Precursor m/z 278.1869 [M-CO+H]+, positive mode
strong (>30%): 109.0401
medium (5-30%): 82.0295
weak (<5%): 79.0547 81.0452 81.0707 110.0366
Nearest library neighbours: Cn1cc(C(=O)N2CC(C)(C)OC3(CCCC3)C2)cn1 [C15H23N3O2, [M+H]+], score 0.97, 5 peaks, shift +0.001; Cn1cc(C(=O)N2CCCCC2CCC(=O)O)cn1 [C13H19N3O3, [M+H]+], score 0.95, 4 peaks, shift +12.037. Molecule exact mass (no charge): 305.1739. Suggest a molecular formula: C16H23N3O3. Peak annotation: 109.0401 C5H5N2O+; 82.0295 C4H4NO+; 81.0707 C6H9+; 81.0452 C4H5N2+; 79.0547 C6H7+. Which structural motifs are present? amide, pyrazole. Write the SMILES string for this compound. CCn1cc(OC2COCC2NC(=O)C(C)=C2CCC2)cn1. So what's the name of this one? 2-cyclobutylidene-N-[(3S,4S)-4-[(1-ethyl-1H-pyrazol-4-yl)oxy]oxolan-3-yl]propanamide. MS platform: Bruker timsTOF Pro 2. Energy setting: 60 eV.
